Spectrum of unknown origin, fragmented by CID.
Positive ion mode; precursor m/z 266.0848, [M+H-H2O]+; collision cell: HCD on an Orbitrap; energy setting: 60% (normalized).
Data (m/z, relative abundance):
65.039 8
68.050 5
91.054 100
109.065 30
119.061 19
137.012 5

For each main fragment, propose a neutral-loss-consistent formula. 91.054 C7H7+; 68.050 C4H6N+; 65.039 C5H5+. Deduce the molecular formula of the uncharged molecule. C13H17NO4S. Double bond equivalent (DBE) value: 6. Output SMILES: Cc1ccc(S(=O)(=O)N2CCCC(C(=O)O)C2)cc1.
